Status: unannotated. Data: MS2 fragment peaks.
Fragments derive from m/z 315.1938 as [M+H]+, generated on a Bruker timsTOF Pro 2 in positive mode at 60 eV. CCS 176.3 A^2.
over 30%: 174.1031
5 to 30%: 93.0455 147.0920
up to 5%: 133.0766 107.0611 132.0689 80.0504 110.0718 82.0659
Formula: C16H22N6O
Smiles: COC1CC(c2nnc3n2CCC3)N(c2ncc(C)c(C)n2)C1
